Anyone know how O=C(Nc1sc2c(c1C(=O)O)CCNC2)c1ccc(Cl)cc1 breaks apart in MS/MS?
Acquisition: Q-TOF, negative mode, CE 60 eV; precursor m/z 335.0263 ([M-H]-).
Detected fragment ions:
**> 30 %** 110.999 [C6H4Cl-],123.015 [C6H5NS-],125.006 [C6H5OS-],150.002 [C7H4NOS-],262.007 [C13H9ClNOS-]
**5–30 %** 94.984 [C4HNS-],122.007 [C6H4NS-],178.008
**≤ 5 %** 69.987,152.042 [C7H8N2S-],219.001,228.021,231.997,232.013,233.000,235.000
CCS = 184.6
